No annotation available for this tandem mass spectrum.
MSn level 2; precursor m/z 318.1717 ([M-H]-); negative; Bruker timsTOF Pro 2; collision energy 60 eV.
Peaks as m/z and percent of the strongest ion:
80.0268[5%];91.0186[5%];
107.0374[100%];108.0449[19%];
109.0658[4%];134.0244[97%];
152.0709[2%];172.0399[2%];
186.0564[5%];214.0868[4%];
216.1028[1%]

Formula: C18H25NO4
Smiles: CCC(C)Oc1cccc(NC(=O)C2CCCCC2C(=O)O)c1
